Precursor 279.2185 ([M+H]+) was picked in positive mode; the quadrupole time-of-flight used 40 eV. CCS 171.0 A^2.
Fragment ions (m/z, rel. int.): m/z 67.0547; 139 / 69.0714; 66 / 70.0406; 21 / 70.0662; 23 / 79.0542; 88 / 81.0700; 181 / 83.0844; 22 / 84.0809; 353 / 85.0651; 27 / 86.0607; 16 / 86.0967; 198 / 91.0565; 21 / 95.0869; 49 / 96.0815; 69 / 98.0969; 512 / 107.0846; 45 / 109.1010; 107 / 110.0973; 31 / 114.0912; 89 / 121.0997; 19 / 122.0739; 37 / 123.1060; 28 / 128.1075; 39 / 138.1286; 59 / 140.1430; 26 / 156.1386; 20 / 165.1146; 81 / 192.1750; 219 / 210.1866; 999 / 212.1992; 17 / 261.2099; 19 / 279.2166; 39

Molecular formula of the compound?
C15H26N4O
Propose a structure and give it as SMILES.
OC(CC1CCCC1)CN1CCC(n2cncn2)CC1
